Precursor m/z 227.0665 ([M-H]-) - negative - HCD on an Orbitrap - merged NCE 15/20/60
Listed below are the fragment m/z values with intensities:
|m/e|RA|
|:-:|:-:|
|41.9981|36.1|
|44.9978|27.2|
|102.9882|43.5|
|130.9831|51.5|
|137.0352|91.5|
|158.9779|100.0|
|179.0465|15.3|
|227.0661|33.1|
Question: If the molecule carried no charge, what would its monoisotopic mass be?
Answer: 228.0746
Question: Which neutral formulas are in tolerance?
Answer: C10H13FN2OS (+2.3 ppm), C7H14F2N2O2S (-2.8 ppm), C9H12N2O5 (-3.7 ppm), C9H15ClF2O2 (+4.0 ppm); 8 CHNOPSFCl formulas within 5 ppm
Question: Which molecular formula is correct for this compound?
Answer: C9H12N2O5
Question: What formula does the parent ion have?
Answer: C9H11N2O5-
Question: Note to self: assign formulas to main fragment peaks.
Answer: 179.0465 C8H7N2O3-, 137.0352 C6H5N2O2-, 41.9981 CNO-
Question: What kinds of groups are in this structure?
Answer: alcohol; pyrimidine
Question: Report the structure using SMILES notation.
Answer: c1(=O)[nH]cc(C2CC(O)C(CO)O2)c(=O)[nH]1
Question: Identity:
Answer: 2'-Deoxypseudouridine
